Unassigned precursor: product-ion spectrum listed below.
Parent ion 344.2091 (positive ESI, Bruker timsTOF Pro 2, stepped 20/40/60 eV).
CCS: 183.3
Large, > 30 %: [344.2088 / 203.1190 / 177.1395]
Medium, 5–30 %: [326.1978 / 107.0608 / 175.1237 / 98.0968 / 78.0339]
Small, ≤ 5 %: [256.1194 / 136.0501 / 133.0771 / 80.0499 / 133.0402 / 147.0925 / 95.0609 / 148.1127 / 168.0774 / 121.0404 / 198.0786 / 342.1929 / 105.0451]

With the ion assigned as [M+H]+, the free molecule has mass 344.2091 - 1.0073 = 343.2018.
Formula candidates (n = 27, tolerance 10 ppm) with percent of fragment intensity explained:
C10H27ClFN9O +2.1 ppm, 78%
C9H27FN9O2P +2.6 ppm, 81%
C18H25N5O2 +2.9 ppm, 98%
C13H26ClN9 +5.4 ppm, 89%
C13H23F2N9 -7.6 ppm, 51%
m/z 326.1978 is explained by C18H25N5O2 as C18H24N5O+; no subformula of C13H26ClN9 matches it.
Going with C18H25N5O2 here - most fragments fit it, +2.9 ppm off, RDBE 9.
Proposed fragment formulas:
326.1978 C18H24N5O+, loss of water (H2O)
256.1194 C13H14N5O+, loss of C5H12O
203.1190 C12H15N2O+, loss of C6H11N3O
177.1395 C11H17N2+, loss of C7H9N3O2
175.1237 C11H15N2+, loss of C7H11N3O2
136.0501 C6H6N3O+, loss of C12H20N2O
107.0608 C6H7N2+, loss of C12H19N3O2
98.0968 C6H12N+, loss of C12H14N4O2
78.0339 C5H4N+, loss of C13H22N4O2
Annotation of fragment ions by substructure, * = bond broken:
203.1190 *C(=O)c1ccc(N2CCC(C)CC2)nc1
177.1395 *c1ccc(N2CCC(C)CC2)nc1
175.1237 *c1ccc(N2CCC(C)CC2)nc1
136.0501 *CCn1ccc(NC(*)=O)n1
The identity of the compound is COCCn1ccc(NC(=O)c2ccc(N3CCC(C)CC3)nc2)n1, formula C18H25N5O2.
